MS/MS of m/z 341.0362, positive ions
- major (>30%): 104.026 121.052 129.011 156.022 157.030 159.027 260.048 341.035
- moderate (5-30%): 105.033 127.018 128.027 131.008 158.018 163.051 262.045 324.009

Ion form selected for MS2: [M+H]+
Neutral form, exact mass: 340.0285
What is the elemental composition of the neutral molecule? C14H13ClN2O4S
Notable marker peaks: 105.033 = benzoyl
Structural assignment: COc1ccc(Cl)c(NS(=O)(=O)c2ccc(C(N)=O)cc2)c1
Which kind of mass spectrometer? Bruker timsTOF Pro 2
CE: stepped 20/40/60 eV
CCS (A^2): 181.7
